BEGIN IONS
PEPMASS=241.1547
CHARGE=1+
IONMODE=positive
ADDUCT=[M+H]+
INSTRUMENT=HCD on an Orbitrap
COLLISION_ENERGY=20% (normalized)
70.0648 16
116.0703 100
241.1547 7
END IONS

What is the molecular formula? C12H20N2O3
Notes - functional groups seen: carboxylic acid, urea, pyrrolidine
Name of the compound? 1-(cyclohexylcarbamoyl)pyrrolidine-2-carboxylic Acid
Structure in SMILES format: O=C(O)C1CCCN1C(=O)NC1CCCCC1
